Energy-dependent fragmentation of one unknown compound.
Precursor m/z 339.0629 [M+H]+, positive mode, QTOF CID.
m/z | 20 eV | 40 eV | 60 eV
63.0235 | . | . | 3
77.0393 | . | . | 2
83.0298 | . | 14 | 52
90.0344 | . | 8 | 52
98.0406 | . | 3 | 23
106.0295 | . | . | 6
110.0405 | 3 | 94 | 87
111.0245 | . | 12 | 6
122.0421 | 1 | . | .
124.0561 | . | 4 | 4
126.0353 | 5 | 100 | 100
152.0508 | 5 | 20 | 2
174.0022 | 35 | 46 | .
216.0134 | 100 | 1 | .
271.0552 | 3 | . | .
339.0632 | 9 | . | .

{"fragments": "174.0022 C6H5FNO2S+, 152.0508 C8H7FNO+, 110.0405 C6H5FN+, 90.0344 C3H5FNO+, 83.0298 C2H5F2O+", "formula": "C12H13F3N2O4S", "smiles": "CC(=O)Nc1ccc(S(=O)(=O)N2CC(OC(F)F)C2)cc1F"}
